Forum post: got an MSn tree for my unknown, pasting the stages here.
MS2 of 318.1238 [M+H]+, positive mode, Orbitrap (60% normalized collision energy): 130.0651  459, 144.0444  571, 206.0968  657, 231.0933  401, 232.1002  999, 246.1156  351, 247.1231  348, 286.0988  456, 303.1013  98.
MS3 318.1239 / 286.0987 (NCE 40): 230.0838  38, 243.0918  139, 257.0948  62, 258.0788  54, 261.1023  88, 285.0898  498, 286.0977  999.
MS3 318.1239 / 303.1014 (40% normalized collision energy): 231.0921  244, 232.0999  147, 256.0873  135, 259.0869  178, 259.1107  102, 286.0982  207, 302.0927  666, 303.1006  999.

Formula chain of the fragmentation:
C19H16N3O2+, minus CH4O gives C18H12N3O+
C19H16N3O2+, minus CH3 gives C18H13N3O2+
Formula	C19H15N3O2
Name	CP21R7
Smiles	Cn1cc(C2=C(c3cccc(N)c3)C(=O)NC2=O)c2ccccc21
